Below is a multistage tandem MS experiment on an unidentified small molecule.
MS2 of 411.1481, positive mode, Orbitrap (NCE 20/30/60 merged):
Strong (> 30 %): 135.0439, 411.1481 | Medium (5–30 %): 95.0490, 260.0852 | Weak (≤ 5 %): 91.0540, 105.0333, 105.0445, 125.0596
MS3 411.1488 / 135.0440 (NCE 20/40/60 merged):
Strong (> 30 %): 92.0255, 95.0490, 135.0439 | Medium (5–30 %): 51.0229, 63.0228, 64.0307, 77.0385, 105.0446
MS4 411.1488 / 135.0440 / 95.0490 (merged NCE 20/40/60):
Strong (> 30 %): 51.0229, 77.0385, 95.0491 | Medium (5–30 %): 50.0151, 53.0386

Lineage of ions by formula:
C21H23N4O3S+, minus C13H16N4OS gives C8H7O2+, minus C2O gives C6H7O+
{"adduct": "[M+H]+", "formula": "C21H22N4O3S", "smiles": "CCn1c(CNC(=O)c2ccc(OC)cc2)nnc1SCC(=O)c1ccccc1"}
